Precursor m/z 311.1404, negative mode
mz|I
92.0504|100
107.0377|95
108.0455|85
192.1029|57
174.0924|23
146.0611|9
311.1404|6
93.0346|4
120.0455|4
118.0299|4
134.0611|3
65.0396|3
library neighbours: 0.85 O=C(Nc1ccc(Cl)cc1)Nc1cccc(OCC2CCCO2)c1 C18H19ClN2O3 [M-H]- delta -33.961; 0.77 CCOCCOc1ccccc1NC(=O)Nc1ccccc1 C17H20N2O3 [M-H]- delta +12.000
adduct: [M-H]-
neutral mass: 312.1474
formula: C18H20N2O3
fragments: 108.0455 C6H6NO-, 107.0377 C6H5NO-, 92.0504 C6H6N-
smiles: O=C(Nc1ccccc1)Nc1ccccc1OCC1CCCO1
instrument: Orbitrap ID-X, MSn scans merged into one pseudo-MS2
collision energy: NCE 15/20/40/60 merged
